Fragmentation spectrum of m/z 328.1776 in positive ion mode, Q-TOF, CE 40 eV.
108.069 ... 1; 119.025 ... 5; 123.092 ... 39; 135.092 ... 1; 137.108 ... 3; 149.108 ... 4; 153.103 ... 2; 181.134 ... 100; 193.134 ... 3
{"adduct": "[M+H]+", "neutral_mass": "327.1695", "formula": "C17H21N5O2", "smiles": "COCCn1ccnc1C1N(C(=O)c2ccc(C#N)[nH]2)CC1(C)C"}
